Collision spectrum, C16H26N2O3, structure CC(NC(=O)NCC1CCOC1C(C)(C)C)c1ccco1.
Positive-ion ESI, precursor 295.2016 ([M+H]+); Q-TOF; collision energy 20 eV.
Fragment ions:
HIGH, >30%: 158.1548,95.0500
MID, 5-30%: 295.2022,201.1604,184.1339,167.0829,129.1280,123.1173,99.0561,87.0561
LOW, <5%: 155.0823,141.1291
